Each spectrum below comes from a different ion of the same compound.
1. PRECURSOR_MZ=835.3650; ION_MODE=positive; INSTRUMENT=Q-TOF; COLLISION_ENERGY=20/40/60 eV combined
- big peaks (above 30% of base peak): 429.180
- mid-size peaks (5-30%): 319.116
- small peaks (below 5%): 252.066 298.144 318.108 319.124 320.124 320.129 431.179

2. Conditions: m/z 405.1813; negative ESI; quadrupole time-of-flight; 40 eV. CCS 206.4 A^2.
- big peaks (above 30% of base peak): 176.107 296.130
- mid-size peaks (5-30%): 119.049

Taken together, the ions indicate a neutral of 406.1879 from 835.3650 as [2M+Na]+; 406.1886 from 405.1813 as [M-H]-.
What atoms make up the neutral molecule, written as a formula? C24H26N2O4. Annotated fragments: from the [2M+Na]+ precursor, 429.180 C24H26N2NaO4+. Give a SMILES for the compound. Cc1noc(C)c1COc1ccccc1C(=O)N1CCC(c2ccc(O)cc2)CC1.
